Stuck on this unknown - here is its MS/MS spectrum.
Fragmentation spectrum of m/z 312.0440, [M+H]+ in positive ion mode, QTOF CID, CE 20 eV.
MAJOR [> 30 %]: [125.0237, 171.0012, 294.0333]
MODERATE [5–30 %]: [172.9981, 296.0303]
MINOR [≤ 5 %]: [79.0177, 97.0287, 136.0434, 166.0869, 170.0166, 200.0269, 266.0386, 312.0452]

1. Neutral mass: 311.0361
2. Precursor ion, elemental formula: C14H12ClFNO4+
3. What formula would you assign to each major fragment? 294.0333 C14H10ClFNO3+; 200.0269 C9H8ClFNO+; 171.0012 C8H5ClFO+; 125.0237 C6H5O3+
4. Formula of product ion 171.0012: C8H5ClFO+
5. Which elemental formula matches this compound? C14H11ClFNO4
6. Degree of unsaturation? 9
7. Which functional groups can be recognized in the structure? carboxylic acid, amide, benzene ring, furan, aryl fluoride, aryl chloride
8. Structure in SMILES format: Cc1cc(C(=O)NCc2ccc(C(=O)O)o2)c(Cl)cc1F
